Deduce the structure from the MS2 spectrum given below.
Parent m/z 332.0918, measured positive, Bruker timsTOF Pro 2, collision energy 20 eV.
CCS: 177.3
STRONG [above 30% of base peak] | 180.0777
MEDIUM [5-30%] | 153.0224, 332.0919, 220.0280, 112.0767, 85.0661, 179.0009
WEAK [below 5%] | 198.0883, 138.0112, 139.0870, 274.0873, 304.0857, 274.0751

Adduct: [M+H]+
Neutral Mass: 331.0836
Formula: C15H14ClN5O2
Rdbe: 11
Groups: benzene ring, aryl chloride
Name: 3-(2-chlorophenyl)-5-{1-[(3-methyloxetan-3-yl)methyl]-1H-1,2,3-triazol-4-yl}-1,2,4-oxadiazole
Smiles: CC1(Cn2cc(-c3nc(-c4ccccc4Cl)no3)nn2)COC1
